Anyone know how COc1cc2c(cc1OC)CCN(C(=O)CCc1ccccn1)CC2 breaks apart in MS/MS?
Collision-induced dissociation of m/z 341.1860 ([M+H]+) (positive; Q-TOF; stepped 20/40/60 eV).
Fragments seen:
[78.0340, 6] [106.0653, 42] [134.0604, 100]
[341.1866, 6]
